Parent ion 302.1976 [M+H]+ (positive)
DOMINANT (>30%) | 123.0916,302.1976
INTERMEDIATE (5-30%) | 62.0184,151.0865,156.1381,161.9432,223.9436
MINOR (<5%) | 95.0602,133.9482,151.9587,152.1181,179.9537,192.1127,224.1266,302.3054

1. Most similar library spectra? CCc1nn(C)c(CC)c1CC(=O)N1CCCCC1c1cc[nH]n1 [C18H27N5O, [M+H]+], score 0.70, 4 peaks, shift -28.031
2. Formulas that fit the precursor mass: C16H23N5O (+0.2 ppm), C13H24FN5O2 (-3.6 ppm), C11H23F4N5 (+4.5 ppm), C15H27NO5 (+4.7 ppm); 6 CHNOPSFCl formulas within 5 ppm
3. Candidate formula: C16H23N5O
4. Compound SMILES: CCOc1ncnc2c1CN(CCc1cnn(CC)c1)CC2
5. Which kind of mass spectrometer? Orbitrap ID-X
6. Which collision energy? 20% (normalized)
